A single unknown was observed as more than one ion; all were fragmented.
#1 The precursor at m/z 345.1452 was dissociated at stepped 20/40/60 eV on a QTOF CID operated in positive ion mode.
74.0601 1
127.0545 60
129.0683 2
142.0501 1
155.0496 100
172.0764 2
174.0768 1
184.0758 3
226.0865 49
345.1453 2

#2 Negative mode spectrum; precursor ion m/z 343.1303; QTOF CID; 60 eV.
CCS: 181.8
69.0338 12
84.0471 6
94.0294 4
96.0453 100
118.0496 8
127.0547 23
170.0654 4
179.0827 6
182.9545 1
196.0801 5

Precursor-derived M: 344.1379 from 345.1452 as [M+H]+, 344.1376 from 343.1303 as [M-H]-.
{"formula": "C18H20N2O5", "fragments": "from the [M+H]+ precursor, 226.0865 C14H12NO2+, 184.0758 C12H10NO+, 155.0496 C11H7O+, 127.0545 C10H7+", "smiles": "COCC(NC(=O)CCNC(=O)c1ccc2ccccc2c1)C(=O)O"}
